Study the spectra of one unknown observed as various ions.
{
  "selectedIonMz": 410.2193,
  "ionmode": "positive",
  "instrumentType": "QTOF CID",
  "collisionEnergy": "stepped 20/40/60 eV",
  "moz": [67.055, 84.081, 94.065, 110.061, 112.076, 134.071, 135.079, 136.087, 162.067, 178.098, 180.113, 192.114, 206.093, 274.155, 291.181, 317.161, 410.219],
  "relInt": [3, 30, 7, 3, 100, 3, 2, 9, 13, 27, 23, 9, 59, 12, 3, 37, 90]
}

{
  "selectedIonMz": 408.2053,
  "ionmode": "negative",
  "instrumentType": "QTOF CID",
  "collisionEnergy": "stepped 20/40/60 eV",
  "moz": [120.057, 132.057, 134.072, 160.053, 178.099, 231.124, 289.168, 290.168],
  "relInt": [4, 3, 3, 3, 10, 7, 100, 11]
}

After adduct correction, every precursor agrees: 409.2120 from 410.2193 as [M+H]+, 409.2126 from 408.2053 as [M-H]-.
Candidate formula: C22H27N5O3. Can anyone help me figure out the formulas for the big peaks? from the [M-H]- precursor, 289.168 C15H21N4O2-, 231.124 C12H15N4O-, 178.099 C9H12N3O-, 160.053 C8H6N3O-, 120.057 C6H6N3-. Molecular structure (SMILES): O=C(Nc1ccc(N2CCOCC2)nc1)C1CCN(C(=O)Nc2ccccc2)CC1.
